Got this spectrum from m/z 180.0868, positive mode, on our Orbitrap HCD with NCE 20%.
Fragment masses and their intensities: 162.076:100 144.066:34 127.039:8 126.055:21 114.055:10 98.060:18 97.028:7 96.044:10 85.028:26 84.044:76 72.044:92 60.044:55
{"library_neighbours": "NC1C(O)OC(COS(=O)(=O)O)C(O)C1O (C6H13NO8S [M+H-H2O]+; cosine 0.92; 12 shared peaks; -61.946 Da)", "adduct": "[M+H]+", "candidate_formulas": "C6H13NO5 (+0.8 ppm), C7H17NS2 (-4.0 ppm)", "formula": "C6H13NO5", "precursor_ion": "C6H14NO5+", "fragments": "162.076 C6H12NO4+; 144.066 C6H10NO3+; 84.044 C4H6NO+; 72.044 C3H6NO+; 60.044 C2H6NO+", "class": "Organic oxygen compounds > Organooxygen compounds > Carbohydrates and carbohydrate conjugates", "np_class": "Carbohydrates; Aminosugars and aminoglycosides", "smiles": "NC(C=O)C(O)C(O)C(O)CO"}
